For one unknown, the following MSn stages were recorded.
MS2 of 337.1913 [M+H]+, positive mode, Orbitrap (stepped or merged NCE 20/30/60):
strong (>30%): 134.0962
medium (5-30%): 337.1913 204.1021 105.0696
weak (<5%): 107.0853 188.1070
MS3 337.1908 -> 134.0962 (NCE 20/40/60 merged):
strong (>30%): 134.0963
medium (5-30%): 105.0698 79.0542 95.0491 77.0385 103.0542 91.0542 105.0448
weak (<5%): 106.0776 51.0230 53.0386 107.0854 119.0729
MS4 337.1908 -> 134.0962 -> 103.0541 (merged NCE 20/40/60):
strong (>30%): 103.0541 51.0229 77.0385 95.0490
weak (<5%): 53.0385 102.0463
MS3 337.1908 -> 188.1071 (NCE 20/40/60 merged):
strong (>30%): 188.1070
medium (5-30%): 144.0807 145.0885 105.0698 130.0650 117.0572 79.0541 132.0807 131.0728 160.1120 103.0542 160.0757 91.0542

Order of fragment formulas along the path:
C21H25N2O2+ -(C12H13NO2)-> C9H12N+ -(CH5N)-> C8H7+
C21H25N2O2+ -(C9H11NO)-> C12H14NO+
Formula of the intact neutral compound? C21H24N2O2
SMILES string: Cc1ccc(NC(=O)C2CC(=O)N(c3ccc(C)cc3C)C2)c(C)c1
